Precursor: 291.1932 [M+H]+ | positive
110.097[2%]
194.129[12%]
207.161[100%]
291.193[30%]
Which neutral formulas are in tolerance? C14H22N6O (+1.4 ppm), C11H23FN6O2 (-2.5 ppm), C9H22F4N6 (+5.9 ppm); 12 CHNOPSFCl formulas within 10 ppm. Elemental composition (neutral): C14H22N6O. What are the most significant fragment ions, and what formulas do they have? 207.161 C11H19N4+, 194.129 C10H16N3O+. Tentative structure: Cc1noc(CN2CCCC(Cn3nc(C)nc3C)C2)n1. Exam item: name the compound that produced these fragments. 3-[(3,5-dimethyl-1H-1,2,4-triazol-1-yl)methyl]-1-[(3-methyl-1,2,4-oxadiazol-5-yl)methyl]piperidine. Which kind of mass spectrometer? Bruker timsTOF Pro 2. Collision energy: 20 eV. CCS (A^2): 161.6.
